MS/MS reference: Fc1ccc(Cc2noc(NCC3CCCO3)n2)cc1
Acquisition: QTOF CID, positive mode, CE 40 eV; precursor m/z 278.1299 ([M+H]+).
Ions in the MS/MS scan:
83.0302 7
97.0454 3 C6H6F+
109.0453 100 C7H6F+
111.0484 14
124.0564 40
134.0408 3
135.0485 3
150.0592 2 C8H7FN2+
151.0674 14 C8H8FN2+
CCS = 158.9
